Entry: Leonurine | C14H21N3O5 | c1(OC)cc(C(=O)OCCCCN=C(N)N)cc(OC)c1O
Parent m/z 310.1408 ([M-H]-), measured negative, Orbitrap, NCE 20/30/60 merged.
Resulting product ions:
49.008 3
65.003 3 C4HO-
81.034 3 C5H5O-
95.013 39
120.993 3
122.001 4
123.008 14
137.024 12 C7H5O3-
139.003 25
153.055 3 C8H9O3-
155.035 3 C7H7O4-
166.027 3
166.998 6
181.014 8 C8H5O5-
182.021 4
197.045 11 C9H9O5-
280.093 43 C12H14N3O5-
294.108 3 C13H16N3O5-
295.116 74 C13H17N3O5-
310.139 100 C14H20N3O5-
